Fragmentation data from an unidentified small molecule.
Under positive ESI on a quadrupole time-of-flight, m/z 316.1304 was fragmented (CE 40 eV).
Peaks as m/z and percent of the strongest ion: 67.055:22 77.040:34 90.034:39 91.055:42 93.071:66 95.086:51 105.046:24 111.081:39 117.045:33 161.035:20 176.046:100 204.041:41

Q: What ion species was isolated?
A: [M+H]+
Q: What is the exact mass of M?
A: 315.1219
Q: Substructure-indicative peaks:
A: 77.040 = phenyl
Q: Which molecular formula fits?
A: C16H17N3O4
Q: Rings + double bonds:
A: 10
Q: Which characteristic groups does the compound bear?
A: amide; benzene ring
Q: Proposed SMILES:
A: CC1(C(=O)Nc2cccc(-c3noc(=O)[nH]3)c2)CC2CCC1O2
Q: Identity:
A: 2-methyl-N-[3-(5-oxo-4,5-dihydro-1,2,4-oxadiazol-3-yl)phenyl]-7-oxabicyclo[2.2.1]heptane-2-carboxamide
